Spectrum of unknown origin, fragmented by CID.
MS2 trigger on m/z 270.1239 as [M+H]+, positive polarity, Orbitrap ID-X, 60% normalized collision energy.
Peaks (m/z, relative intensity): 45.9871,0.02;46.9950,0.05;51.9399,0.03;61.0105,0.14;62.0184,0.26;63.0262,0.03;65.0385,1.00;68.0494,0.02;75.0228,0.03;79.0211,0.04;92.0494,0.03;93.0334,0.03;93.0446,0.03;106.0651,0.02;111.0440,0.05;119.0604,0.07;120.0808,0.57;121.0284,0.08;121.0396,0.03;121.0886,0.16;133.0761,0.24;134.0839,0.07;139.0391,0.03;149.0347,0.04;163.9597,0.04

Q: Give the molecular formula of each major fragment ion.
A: 149.0347 C7H5N2O2+; 133.0761 C8H9N2+; 121.0886 C8H11N+; 121.0284 C7H5O2+; 120.0808 C8H10N+; 119.0604 C7H7N2+
Q: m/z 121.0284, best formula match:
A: C7H5O2+
Q: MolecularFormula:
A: C15H15N3O2
Q: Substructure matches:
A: carboxylic acid; aniline nitrogen; benzene ring
Q: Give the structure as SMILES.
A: CN(C)c1ccc(N=Nc2ccc(C(=O)O)cc2)cc1
